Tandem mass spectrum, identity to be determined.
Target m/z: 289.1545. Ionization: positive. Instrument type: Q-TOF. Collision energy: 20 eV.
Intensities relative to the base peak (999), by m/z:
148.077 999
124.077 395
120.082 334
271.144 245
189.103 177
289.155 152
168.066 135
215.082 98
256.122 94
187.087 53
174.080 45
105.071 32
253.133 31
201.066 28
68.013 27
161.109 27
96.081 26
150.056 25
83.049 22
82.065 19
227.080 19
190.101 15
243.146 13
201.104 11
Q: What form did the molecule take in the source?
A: [M+H]+
Q: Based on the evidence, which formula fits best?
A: C16H20N2O3
Q: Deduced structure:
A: Cc1ccc(NC(=O)c2cc(CCC(C)O)on2)c(C)c1
